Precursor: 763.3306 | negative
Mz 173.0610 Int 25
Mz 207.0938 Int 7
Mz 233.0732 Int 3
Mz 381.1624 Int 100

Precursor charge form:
[2M-H]-
Which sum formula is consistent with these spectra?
C22H23FN2O3
Which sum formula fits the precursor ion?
C44H45F2N4O6-
Library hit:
1-[(3-fluorophenyl)methyl]-4-(5-hydroxy-1,2,3,4-tetrahydronaphthalene-1-carbonyl)piperazin-2-one
Top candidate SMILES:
O=C1CN(C(=O)C2CCCc3c(O)cccc32)CCN1Cc1cccc(F)c1
Which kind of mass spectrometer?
Bruker timsTOF Pro 2
CE:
60 eV
Collision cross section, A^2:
265.4
